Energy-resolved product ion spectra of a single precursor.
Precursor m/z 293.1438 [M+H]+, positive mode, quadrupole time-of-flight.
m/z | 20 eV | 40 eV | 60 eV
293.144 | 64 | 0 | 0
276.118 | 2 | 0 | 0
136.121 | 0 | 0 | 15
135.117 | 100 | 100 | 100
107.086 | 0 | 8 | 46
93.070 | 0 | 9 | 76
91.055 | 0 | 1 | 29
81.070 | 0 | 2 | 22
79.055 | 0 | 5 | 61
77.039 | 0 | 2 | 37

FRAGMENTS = 135.117 C10H15+; 107.086 C8H11+; 93.070 C7H9+; 81.070 C6H9+; 79.055 C6H7+
FORMULA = C14H20N4OS
SMILES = O=C(CSc1nnc[nH]1)NC12CC3CC(CC(C3)C1)C2
